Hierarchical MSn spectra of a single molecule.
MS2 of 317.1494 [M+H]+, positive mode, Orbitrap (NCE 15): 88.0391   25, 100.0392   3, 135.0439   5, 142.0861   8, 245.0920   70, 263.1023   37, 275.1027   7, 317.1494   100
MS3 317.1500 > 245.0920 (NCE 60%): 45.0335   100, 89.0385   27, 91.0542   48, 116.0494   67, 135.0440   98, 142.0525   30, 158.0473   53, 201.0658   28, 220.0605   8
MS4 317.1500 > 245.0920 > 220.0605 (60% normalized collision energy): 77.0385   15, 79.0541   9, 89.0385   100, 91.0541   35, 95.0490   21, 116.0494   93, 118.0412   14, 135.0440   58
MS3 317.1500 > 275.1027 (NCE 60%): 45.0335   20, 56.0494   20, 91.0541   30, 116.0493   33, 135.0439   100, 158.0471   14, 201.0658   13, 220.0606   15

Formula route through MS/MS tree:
C17H21N2O4+ -(C4H8O)-> C13H13N2O3+
C17H21N2O4+ -(C3H6)-> C14H15N2O4+
Formula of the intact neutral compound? C17H20N2O4. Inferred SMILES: C1COCCC(C)N1C(=O)c1cc(-c2ccccc2OC)on1.
